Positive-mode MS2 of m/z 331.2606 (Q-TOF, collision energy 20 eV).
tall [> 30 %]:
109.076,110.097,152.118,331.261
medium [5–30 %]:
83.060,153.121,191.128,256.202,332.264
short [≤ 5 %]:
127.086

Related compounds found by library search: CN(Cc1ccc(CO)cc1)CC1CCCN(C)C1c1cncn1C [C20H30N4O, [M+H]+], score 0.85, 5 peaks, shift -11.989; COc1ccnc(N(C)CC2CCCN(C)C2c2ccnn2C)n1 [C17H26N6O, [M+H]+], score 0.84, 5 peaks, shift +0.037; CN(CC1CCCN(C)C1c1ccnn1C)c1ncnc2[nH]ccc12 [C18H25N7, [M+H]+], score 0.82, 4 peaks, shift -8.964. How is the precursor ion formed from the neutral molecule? [M+H]+. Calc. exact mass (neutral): 330.2532. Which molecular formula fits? C18H30N6. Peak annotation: 191.128 C10H15N4+, 152.118 C8H14N3+, 110.097 C7H12N+, 109.076 C6H9N2+, 83.060 C4H7N2+. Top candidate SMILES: CCn1cc(CN(C)CC2CCCN(C)C2c2cncn2C)cn1.
